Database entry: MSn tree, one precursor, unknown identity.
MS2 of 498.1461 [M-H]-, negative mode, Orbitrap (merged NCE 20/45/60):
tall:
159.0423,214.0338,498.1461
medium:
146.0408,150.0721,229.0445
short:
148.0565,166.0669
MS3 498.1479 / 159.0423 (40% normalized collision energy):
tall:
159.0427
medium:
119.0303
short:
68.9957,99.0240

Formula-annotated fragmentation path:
C23H24F4N3O3S-, minus C15H18FN3O3S gives C8H6F3-
{"formula": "C23H25F4N3O3S", "smiles": "O=C(C(Cc1cccc(C(F)(F)F)c1)NS(=O)(=O)c1cc(F)c2c(c1)CCNC2)N1CCCC1", "name": "PFI-2"}
